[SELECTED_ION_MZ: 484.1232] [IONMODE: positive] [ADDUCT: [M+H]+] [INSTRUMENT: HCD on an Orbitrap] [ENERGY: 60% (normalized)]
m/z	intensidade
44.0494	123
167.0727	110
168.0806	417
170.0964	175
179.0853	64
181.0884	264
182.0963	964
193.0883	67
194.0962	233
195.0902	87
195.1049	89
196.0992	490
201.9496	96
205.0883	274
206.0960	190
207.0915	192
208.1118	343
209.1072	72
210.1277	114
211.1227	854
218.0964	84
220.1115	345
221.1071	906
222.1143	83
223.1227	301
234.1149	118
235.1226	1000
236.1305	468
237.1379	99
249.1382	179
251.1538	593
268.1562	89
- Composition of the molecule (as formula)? C24H26BrN3O3
- Class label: Organoheterocyclic compounds > Quinolines and derivatives > Indoloquinolines
- Identify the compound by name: nicergoline
- Structure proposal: COC12CC(COC(=O)c3cncc(Br)c3)CN(C)C1Cc1cn(C)c3cccc2c13
